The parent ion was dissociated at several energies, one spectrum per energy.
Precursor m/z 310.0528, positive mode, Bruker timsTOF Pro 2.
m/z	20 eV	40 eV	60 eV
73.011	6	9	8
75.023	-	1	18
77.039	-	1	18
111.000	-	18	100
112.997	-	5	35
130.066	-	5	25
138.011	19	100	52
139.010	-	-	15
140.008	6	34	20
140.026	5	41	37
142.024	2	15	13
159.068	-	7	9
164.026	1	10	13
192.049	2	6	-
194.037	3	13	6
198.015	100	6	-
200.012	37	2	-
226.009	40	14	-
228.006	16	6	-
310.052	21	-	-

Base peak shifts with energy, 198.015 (C9H9ClNS+) first, then 111.000 (C6H4Cl+) at the top of the ramp.
- Which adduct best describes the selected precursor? [M+H]+
- Give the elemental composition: C12H12ClN5OS
- Compound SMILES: Cn1nnnc1SC1CCN(c2ccccc2Cl)C1=O
